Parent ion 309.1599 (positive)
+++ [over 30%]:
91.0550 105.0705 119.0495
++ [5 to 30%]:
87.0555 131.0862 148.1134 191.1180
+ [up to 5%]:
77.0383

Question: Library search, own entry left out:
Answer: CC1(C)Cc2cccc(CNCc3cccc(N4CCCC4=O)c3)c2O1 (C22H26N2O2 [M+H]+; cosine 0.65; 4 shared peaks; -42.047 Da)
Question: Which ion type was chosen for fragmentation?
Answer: [M+H]+
Question: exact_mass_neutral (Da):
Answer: 308.1525
Question: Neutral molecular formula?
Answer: C19H20N2O2
Question: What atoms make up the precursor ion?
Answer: C19H21N2O2+
Question: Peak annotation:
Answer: 191.1180 C11H15N2O+; 148.1134 C10H14N+; 131.0862 C10H11+; 119.0495 C8H7O+; 105.0705 C8H9+; 91.0550 C7H7+; 87.0555 C3H7N2O+
Question: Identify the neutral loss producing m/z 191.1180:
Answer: C8H6O
Question: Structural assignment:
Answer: O=C(NC1COc2ccccc21)N1CCCc2ccccc2C1
Question: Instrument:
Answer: Bruker timsTOF Pro 2
Question: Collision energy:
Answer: 40 eV
Question: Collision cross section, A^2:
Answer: 167.9
